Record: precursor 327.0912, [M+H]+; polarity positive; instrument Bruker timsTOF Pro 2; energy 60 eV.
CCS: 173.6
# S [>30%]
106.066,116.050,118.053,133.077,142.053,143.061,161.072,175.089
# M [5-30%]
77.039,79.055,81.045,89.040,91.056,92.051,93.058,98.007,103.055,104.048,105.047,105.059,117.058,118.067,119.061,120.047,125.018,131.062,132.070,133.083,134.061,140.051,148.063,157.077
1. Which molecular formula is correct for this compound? C16H14N4O2S
2. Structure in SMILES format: Cc1[nH]c(=O)c(C#N)c(C)c1CCc1nc(-c2ccsc2)no1
3. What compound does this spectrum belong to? 4,6-dimethyl-2-oxo-5-{2-[3-(thiophen-3-yl)-1,2,4-oxadiazol-5-yl]ethyl}-1,2-dihydropyridine-3-carbonitrile
